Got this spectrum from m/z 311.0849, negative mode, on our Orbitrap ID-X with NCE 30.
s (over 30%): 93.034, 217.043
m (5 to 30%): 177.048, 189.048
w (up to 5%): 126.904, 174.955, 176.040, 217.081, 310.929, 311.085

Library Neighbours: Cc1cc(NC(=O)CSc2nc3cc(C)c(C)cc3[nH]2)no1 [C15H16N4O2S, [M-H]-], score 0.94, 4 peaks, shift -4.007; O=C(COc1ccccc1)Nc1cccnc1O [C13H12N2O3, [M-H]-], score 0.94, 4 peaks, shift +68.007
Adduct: [M-H]-
Formula: C17H16N2O2S
Smiles: Cc1cc2nc(SCC(=O)c3ccc(O)cc3)[nH]c2cc1C
Name: 2-[(5,6-dimethyl-1H-benzimidazol-2-yl)sulfanyl]-1-(4-hydroxyphenyl)ethanone
